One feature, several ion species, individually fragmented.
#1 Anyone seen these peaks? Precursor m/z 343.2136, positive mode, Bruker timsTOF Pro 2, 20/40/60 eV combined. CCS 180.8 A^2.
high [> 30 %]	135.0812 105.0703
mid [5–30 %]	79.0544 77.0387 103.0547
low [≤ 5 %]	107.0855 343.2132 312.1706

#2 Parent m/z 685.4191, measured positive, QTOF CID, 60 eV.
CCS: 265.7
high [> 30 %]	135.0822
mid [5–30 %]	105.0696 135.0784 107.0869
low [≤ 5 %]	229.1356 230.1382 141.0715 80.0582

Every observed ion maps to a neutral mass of 342.2063 from 343.2136 as [M+H]+, 342.2059 from 685.4191 as [2M+H]+.
State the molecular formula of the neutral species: C19H26N4O2. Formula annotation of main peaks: from the [M+H]+ precursor, 135.0812 C9H11O+, 105.0703 C8H9+, 103.0547 C8H7+, 79.0544 C6H7+, 77.0387 C6H5+. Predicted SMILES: COc1ccc(C)cc1CNC1CCC(=O)N(C)C1c1ccnn1C.
